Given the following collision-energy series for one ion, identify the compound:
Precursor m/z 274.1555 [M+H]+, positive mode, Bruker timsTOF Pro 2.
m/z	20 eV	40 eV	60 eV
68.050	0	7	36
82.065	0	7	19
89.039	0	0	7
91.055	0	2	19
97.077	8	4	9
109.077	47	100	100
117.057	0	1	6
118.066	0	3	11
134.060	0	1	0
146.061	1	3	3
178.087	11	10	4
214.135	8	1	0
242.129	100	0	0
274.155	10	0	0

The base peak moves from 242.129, C14H16N3O+, at the lowest energy to 109.077, C6H9N2+, at the highest.
{"fragments": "242.129 C14H16N3O+; 178.087 C10H12NO2+; 118.066 C8H8N+; 109.077 C6H9N2+; 91.055 C7H7+", "formula": "C15H19N3O2", "smiles": "n1(C)cc(CNc2ccc(C)c(C(=O)OC)c2)c(C)n1"}
